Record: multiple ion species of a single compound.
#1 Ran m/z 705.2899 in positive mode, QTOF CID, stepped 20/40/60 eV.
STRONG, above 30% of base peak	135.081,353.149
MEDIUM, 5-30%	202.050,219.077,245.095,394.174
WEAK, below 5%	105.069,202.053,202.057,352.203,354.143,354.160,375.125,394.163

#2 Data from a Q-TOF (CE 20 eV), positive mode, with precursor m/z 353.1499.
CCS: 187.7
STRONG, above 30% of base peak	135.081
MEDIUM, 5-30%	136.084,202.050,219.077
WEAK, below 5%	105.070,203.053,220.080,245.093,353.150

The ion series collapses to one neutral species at 352.1413 from 705.2899 as [2M+H]+, 352.1426 from 353.1499 as [M+H]+.
Q: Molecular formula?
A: C20H20N2O4
Q: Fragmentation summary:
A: from the [2M+H]+ precursor, 353.149 C20H21N2O4+; 219.077 C11H11N2O3+; 202.050 C11H8NO3+; 135.081 C9H11O+
Q: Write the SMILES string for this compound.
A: c1(N2C(=O)CCC2=O)cccc(C(=O)NC(C)c2ccccc2OC)c1
Q: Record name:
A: 3-(2,5-dioxopyrrolidin-1-yl)-N-[1-(2-methoxyphenyl)ethyl]benzamide
